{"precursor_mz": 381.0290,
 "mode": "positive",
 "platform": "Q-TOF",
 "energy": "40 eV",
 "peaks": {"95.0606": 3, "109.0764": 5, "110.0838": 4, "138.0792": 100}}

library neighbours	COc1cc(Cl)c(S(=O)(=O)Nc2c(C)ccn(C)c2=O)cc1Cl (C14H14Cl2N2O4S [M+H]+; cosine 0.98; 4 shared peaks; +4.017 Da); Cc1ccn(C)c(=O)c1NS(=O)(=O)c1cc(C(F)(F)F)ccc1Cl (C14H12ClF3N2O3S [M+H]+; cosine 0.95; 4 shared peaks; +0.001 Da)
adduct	[M+H]+
neutral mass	380.0209
candidate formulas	C17H8N4O5S (+0.5 ppm), C14H12ClF3N2O3S (+2.1 ppm), C8H15Cl2FN6O4S (-5.1 ppm), C17H5FN4O6 (+6.3 ppm); 207 CHNOPSFCl formulas within 10 ppm
formula	C14H12ClF3N2O3S
fragments	138.0792 C7H10N2O+, 110.0838 C6H10N2+, 109.0764 C6H9N2+
smiles	Cc1ccn(C)c(=O)c1NS(=O)(=O)c1cc(Cl)cc(C(F)(F)F)c1
name	3-chloro-N-(1,4-dimethyl-2-oxo-1,2-dihydropyridin-3-yl)-5-(trifluoromethyl)benzene-1-sulfonamide
